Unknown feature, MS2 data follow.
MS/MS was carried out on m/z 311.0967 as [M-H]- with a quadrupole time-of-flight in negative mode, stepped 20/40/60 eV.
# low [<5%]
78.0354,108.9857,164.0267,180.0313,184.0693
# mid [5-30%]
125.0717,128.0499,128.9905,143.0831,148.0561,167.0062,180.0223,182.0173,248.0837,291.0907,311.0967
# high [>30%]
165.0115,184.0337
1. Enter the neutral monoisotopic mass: 312.1041
2. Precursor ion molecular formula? C15H17ClFN2O2-
3. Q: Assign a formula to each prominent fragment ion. 248.0837 C14H15ClNO-, 184.0337 C9H8ClFN-, 128.9905 C6H3ClF-, 128.0499 C9H6N-, 125.0717 C6H9N2O-
4. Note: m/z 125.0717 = C6H9N2O-
5. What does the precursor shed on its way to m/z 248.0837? CH2FNO
6. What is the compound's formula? C15H18ClFN2O2
7. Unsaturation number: 7
8. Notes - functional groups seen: urea; benzene ring; aryl fluoride; aryl chloride
9. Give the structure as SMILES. O=C(NC1CCOCC1)NC1CC1c1ccc(Cl)c(F)c1
